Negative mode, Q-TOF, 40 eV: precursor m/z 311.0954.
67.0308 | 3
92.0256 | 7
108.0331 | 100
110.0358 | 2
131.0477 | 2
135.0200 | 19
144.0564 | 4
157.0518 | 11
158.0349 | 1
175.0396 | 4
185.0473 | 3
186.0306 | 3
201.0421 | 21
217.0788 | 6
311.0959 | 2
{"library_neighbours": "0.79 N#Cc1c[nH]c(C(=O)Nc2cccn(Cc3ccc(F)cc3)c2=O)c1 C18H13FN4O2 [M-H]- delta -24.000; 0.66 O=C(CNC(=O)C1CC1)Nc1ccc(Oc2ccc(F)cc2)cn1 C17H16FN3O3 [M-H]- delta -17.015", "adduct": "[M-H]-", "formula": "C16H13FN4O2", "groups": "amide; benzene ring; pyridine; imidazole; aryl fluoride", "smiles": "O=C(Nc1cccn(Cc2ccc(F)cc2)c1=O)c1cnc[nH]1"}
